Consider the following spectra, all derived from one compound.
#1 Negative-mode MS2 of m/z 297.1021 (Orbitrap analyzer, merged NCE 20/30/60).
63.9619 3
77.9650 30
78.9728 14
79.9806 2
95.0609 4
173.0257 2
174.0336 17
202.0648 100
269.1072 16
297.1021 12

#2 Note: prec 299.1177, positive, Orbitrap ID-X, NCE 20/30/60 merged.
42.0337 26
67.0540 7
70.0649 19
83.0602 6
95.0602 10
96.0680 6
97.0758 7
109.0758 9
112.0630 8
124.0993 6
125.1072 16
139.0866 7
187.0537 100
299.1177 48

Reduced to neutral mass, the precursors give 298.1094 from 297.1021 as [M-H]-; 298.1104 from 299.1177 as [M+H]+.
formula	C12H18N4O3S
fragments	from the [M+H]+ precursor, 187.0537 C7H11N2O2S+; 125.1072 C7H13N2+; 95.0602 C5H7N2+; 70.0649 C4H8N+; 42.0337 C2H4N+
smiles	CCn1nc(C)c(S(=O)(=O)NCCc2cnoc2)c1C
